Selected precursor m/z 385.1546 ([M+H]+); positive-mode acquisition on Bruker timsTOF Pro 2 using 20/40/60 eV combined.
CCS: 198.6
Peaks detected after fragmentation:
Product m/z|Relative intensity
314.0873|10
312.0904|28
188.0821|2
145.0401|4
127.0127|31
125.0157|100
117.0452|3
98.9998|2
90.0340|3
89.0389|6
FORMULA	C19H21ClN6O
SMILES	n1cn(-c2cccc(C(=O)N(CCN(C)C)Cc3ccc(Cl)cc3)c2)nn1
